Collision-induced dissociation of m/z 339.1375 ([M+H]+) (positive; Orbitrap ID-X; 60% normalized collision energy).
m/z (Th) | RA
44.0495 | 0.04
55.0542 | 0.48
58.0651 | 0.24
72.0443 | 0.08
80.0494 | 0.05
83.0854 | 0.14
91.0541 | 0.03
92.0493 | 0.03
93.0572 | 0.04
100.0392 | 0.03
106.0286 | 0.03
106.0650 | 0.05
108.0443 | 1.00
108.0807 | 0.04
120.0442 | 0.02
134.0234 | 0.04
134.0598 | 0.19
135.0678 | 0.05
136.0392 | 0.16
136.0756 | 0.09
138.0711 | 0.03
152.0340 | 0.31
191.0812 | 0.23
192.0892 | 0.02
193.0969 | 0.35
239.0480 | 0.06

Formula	C16H22N2O4S
Groups	lactam; aniline nitrogen; sulfonamide; benzene ring
Smiles	CN1CCOc2ccc(NS(=O)(=O)C3CCCCC3)cc2C1=O
